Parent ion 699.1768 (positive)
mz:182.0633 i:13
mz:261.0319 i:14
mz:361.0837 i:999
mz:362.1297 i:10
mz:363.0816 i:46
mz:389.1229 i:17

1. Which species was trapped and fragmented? [2M+Na]+
2. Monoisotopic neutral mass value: 338.0936
3. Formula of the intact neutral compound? C15H18N2O5S
4. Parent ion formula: C30H36N4NaO10S2+
5. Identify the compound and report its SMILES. CCCC(NS(=O)(=O)c1ccc(OC)c2cccnc12)C(=O)O
6. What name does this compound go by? 2-(5-methoxyquinoline-8-sulfonamido)pentanoic acid
7. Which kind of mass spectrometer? Bruker timsTOF Pro 2
8. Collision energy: 40 eV
9. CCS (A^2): 256.0
